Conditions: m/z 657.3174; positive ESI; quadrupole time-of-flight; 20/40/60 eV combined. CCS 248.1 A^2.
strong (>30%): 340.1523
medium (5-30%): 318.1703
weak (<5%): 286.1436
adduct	[2M+Na]+
formula	C18H23NO4
fragments	340.1523 C18H23NNaO4+; 286.1436 C17H20NO3+
rdbe	8
smiles	COCC1CC(OC)CN1C(=O)Cc1c(C)oc2ccccc12
